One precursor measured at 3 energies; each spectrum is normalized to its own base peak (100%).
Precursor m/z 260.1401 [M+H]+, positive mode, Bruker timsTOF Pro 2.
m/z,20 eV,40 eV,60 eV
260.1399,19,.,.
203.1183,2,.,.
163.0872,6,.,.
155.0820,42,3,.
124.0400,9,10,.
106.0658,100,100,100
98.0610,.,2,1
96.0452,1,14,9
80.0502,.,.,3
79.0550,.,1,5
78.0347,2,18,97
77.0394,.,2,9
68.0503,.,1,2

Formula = C14H17N3O2
Name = N,2,4-trimethyl-N-[1-(pyridin-2-yl)ethyl]-1,3-oxazole-5-carboxamide
Smiles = Cc1nc(C)c(C(=O)N(C)C(C)c2ccccn2)o1
